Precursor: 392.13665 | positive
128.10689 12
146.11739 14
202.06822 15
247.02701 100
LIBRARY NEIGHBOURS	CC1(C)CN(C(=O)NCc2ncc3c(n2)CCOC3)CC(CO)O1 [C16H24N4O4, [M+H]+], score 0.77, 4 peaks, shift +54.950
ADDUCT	[M+H]+
NEUTRAL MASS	391.1299
FORMULA	C19H22ClN3O4
FRAGMENTS	247.02701 C12H8ClN2O2+; 146.11739 C7H16NO2+; 128.10689 C7H14NO+
SMILES	COCC1(O)CCN(C(=O)Nc2ccnc(Oc3ccccc3Cl)c2)CC1
INSTRUMENT	Orbitrap ID-X
COLLISION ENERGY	NCE 30%
